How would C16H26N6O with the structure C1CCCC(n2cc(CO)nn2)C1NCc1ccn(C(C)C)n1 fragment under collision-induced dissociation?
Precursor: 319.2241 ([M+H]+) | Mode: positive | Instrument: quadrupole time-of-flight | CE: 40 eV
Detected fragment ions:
strong (>30%): 81.0452 123.0920
medium (5-30%): 98.0970
